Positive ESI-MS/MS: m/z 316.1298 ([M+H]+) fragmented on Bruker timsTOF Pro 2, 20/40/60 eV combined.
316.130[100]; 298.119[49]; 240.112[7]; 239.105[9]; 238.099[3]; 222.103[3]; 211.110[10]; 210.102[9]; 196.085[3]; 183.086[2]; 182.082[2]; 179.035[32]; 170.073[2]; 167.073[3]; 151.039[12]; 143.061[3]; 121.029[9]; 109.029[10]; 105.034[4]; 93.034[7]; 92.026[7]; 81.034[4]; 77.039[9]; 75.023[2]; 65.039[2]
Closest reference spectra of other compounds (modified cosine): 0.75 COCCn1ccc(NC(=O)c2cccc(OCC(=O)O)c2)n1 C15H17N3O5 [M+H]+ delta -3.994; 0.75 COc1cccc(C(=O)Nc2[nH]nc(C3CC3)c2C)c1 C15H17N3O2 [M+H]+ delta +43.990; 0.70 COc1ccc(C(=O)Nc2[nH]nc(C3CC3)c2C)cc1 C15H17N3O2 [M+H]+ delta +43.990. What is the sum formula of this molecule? C16H17N3O4. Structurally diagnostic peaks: 105.034 = benzoyl; 77.039 = phenyl. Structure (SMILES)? Cc1c(C2CC2)n[nH]c1NC(=O)c1cccc(OCC(=O)O)c1.
